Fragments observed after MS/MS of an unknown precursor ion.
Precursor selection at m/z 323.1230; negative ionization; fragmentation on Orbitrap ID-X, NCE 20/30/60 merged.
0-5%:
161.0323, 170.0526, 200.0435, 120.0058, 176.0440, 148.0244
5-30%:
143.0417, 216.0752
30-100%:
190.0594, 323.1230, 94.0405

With [M-H]- as the ion type, we get M = 323.1230 + 1.0073 = 324.1303.
Formula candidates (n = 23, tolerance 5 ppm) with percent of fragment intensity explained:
C14H15F3N6 -2.3 ppm, 100%
C9H21FN8S2 -3.7 ppm, 95%
C11H24N4O3S2 +4.0 ppm, 95%
Fragment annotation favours C14H15F3N6, with a -2.3 ppm error and RDBE of 9.
Fragment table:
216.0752 C9H9F3N3-, loss of C5H5N3
200.0435 C8H5F3N3-, loss of C6H9N3
190.0594 C7H7F3N3-, loss of C7H7N3
170.0526 C7H6F2N3-, loss of C7H8FN3
161.0323 C6H4F3N2-, loss of C8H10N4
143.0417 C6H5F2N2-, loss of C8H9FN4
94.0405 C4H4N3-, loss of C10H10F3N3
Product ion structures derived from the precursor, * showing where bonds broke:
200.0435 *C(*)N(C)c1cc(C(F)(F)F)nc(C)n1
190.0594 *N(C)c1cc(C(F)(F)F)nc(C)n1
161.0323 *c1cc(C(F)(F)F)nc(C)n1
94.0405 *N(*)c1cnccn1
Annotated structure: N,2-dimethyl-N-[1-(pyrazin-2-yl)azetidin-3-yl]-6-(trifluoromethyl)pyrimidin-4-amine (C14H15F3N6), Cc1nc(N(C)C2CN(c3cnccn3)C2)cc(C(F)(F)F)n1
